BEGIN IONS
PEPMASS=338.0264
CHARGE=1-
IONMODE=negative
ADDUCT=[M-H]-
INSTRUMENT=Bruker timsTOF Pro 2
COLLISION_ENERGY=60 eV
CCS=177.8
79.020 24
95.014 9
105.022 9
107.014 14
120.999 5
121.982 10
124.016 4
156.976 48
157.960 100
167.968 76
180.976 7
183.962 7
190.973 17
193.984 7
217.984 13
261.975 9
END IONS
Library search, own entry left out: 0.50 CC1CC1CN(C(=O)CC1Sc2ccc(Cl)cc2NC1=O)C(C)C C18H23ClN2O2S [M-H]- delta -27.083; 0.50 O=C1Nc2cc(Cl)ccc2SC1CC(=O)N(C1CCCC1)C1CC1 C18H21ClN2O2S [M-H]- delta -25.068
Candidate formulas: C10H17ClF3NO2S2 (-1.3 ppm), C15H14ClNO4S (+1.4 ppm), C10H14FN3O5S2 (-6.5 ppm); 107 CHNOPSFCl formulas within 10 ppm
Elemental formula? C15H14ClNO4S
Inferred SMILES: COC(=O)Cc1occc1C(=O)Nc1ccc(SC)c(Cl)c1
